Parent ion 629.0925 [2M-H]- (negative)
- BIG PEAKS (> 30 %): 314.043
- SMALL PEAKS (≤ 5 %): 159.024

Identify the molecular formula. C9H12F3N3O4S. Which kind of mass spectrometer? Bruker timsTOF Pro 2. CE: 20 eV. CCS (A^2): 216.6.
